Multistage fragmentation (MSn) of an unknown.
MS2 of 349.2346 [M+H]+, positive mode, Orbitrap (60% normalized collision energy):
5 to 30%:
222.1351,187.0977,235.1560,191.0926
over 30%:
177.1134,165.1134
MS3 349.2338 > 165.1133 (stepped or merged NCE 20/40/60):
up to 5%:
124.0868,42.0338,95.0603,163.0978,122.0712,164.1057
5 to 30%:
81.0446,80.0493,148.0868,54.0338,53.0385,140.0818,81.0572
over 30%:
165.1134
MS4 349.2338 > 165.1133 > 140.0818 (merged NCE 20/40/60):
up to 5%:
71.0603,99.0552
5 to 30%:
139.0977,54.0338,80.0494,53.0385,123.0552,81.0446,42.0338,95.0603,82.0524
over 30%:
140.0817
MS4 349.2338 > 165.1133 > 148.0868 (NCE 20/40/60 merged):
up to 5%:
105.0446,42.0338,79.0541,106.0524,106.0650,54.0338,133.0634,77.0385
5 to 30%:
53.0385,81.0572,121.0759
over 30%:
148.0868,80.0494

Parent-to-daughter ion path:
C17H29N6O2+ -(C9H16N2O2)-> C8H13N4+ -(H3N)-> C8H10N3+
formula: C17H28N6O2
smiles: CCCC(=O)NCC(=O)Nc1c(C)nc(N2CCN(C)CC2)nc1C
